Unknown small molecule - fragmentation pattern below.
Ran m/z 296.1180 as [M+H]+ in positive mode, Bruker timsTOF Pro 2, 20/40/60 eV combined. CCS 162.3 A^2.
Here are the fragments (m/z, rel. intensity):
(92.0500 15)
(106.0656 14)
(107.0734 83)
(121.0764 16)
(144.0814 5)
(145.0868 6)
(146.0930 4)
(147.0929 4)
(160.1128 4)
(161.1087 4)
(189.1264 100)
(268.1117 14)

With [M+H]+ as the ion type, we get M = 296.1180 - 1.0073 = 295.1107.
Elemental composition C12H17N5O2S (+1.4 ppm, RDBE 7), picked from 29 formulas within 10 ppm.
Assigned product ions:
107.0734 C7H9N+, loss of C5H9N4O2S
106.0656 C7H8N+, loss of C5H10N4O2S
92.0500 C6H6N+, loss of C6H12N4O2S
Formula C12H17N5O2S - structure Cc1cccnc1Cn1nnc(C(C)(C)S(C)(=O)=O)n1.
